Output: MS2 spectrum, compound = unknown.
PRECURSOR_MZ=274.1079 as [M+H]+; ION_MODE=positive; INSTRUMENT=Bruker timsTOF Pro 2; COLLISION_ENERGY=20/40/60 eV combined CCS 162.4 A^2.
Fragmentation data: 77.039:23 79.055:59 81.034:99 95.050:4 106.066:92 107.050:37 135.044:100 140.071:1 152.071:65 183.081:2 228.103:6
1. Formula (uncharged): C15H15NO4
2. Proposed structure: O=C(CCc1ccco1)NC(C(=O)O)c1ccccc1
3. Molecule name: 2-[3-(furan-2-yl)propanamido]-2-phenylacetic acid
